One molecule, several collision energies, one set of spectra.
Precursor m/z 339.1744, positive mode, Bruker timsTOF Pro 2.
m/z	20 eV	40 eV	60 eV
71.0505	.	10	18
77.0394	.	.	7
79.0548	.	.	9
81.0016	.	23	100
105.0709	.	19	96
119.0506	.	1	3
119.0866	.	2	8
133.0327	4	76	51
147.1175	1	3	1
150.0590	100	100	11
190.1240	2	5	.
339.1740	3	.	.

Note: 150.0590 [C5H12NO2S+] is the top peak at low CE, replaced by 81.0016 [CH5O2S+] once the energy is high.
adduct: [M+H]+
formula: C17H26N2O3S
smiles: Cc1ccc(C(C)(C)CNC(=O)NCC2(S(C)(=O)=O)CC2)cc1
name: 3-[(1-methanesulfonylcyclopropyl)methyl]-1-[2-methyl-2-(4-methylphenyl)propyl]urea
